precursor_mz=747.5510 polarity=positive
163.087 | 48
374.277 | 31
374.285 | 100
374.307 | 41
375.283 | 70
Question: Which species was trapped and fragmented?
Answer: [2M+H]+
Question: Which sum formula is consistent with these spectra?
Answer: C22H35N3O2
Question: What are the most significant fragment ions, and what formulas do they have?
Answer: 163.087 C9H11N2O+
Question: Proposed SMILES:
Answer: CC1CC(NC(=O)NCc2ccc(CN3CCCCC3C)cc2)CC(C)O1
Question: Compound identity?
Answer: 3-(2,6-dimethyloxan-4-yl)-1-({4-[(2-methylpiperidin-1-yl)methyl]phenyl}methyl)urea
Question: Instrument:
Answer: Bruker timsTOF Pro 2
Question: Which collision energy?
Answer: 40 eV
Question: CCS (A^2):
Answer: 276.7
